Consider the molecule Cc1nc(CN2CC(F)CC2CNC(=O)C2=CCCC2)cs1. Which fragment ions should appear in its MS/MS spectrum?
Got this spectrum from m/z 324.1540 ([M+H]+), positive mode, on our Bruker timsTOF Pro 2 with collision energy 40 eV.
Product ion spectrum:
pk 70.995 12
pk 95.049 13
pk 112.022 100
pk 178.068 2
pk 193.080 3
pk 196.114 3
pk 213.086 15
